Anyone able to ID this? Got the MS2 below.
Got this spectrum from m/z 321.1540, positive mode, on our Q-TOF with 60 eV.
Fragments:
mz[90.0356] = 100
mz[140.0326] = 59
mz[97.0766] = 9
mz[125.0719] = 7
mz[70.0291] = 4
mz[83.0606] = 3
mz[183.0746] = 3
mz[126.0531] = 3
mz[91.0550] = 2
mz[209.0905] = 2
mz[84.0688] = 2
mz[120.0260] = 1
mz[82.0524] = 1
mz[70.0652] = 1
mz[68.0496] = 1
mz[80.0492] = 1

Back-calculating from [M+H]+, 321.1540 - 1.0073 yields a neutral mass of 320.1467 Da.
A 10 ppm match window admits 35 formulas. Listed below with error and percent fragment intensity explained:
C9H21N8O3P -2.2 ppm, 100%
C13H19F3N4O2 +2.2 ppm, 100%
C15H20N4O4 -5.4 ppm, 100%
Fragment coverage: C13H19F3N4O2 equals C15H20N4O4. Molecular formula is C13H19F3N4O2 (+2.2 ppm, RDBE 5).
Fragments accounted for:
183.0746 C6H10F3N2O+, loss of C7H10N2O
140.0326 C4H5F3NO+, loss of C9H15N3O
97.0766 C5H9N2+, loss of C8H11F3N2O2
83.0606 C4H7N2+, loss of C9H13F3N2O2
70.0291 C3H4NO+, loss of C10H16F3N3O
Possible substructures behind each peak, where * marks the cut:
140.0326 *C(=O)N(C)CC(F)(F)F
97.0766 *CN1CCN(*)CC1
83.0606 *N1CCN(*)CC1
70.0291 *CN(C)C(*)=O
Which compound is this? N-methyl-4-[(5-methyl-1,2-oxazol-3-yl)methyl]-N-(2,2,2-trifluoroethyl)piperazine-1-carboxamide, C13H19F3N4O2, SMILES Cc1cc(CN2CCN(C(=O)N(C)CC(F)(F)F)CC2)no1.
